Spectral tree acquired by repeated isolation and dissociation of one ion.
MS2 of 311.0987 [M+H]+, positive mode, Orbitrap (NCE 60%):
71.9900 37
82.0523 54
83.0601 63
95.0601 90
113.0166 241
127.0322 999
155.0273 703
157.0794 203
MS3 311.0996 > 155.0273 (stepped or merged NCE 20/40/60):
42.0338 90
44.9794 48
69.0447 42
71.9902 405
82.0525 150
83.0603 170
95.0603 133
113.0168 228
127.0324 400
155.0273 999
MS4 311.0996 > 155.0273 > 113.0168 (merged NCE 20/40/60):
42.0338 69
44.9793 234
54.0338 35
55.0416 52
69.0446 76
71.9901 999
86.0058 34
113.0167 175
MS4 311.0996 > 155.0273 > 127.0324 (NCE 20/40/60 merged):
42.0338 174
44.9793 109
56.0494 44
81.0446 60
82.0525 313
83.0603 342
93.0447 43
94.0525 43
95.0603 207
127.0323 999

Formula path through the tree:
C13H19N4OS2+ -(C7H12N2S)-> C6H7N2OS+ -(C2H2O)-> C4H5N2S+
C13H19N4OS2+ -(C7H12N2S)-> C6H7N2OS+ -(CO)-> C5H7N2S+
Best-fit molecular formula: C13H18N4OS2
Compound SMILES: Cn1ccnc1SCC(=O)Nc1nc(C(C)(C)C)cs1
